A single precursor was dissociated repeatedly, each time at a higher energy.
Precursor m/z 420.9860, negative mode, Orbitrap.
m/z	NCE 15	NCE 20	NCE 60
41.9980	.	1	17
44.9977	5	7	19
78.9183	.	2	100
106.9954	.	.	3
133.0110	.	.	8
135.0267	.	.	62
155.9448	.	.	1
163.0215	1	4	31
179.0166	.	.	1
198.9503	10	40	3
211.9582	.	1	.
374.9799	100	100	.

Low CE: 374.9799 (C16H12BrN2O2S-) most intense. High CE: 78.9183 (Br-) most intense.
- Precursor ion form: [M+HCOO]-
- Main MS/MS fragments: 374.9799 C16H12BrN2O2S-; 198.9503 C6H4BrN2O-; 163.0215 C9H7OS-; 135.0267 C8H7S-; 78.9183 Br-; 41.9980 CNO-
- Give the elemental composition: C16H13BrN2O2S
- Annotation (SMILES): O=C(NCC(c1ccsc1)c1ccco1)c1cncc(Br)c1
